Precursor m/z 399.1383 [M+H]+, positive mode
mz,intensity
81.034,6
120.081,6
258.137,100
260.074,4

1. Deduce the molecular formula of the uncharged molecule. C21H22N2O4S
2. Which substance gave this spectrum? N-[(furan-2-yl)methyl]-3-[N-(4-methylphenyl)benzenesulfonamido]propanamide
3. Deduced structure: O=S(=O)(c1ccccc1)N(CCC(=O)NCc1ccco1)c1ccc(C)cc1
4. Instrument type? Bruker timsTOF Pro 2
5. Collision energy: 20 eV
6. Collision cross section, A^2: 193.3
